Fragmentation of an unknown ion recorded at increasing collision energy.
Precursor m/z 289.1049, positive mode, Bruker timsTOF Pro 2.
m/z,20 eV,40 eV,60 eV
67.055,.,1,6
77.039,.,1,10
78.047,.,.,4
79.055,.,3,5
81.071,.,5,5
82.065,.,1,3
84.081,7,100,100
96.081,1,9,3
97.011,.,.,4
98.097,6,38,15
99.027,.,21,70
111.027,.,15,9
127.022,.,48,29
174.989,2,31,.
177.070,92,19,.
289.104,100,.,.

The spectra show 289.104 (C12H21N2O2S2+) as the strongest signal at low energy, with 84.081 (C5H10N+) taking its place at high energy.
Q: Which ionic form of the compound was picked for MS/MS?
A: [M+H]+
Q: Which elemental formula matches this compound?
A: C12H20N2O2S2
Q: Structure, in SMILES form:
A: Cc1cc(S(=O)(=O)NCC2CCCCN2)sc1C
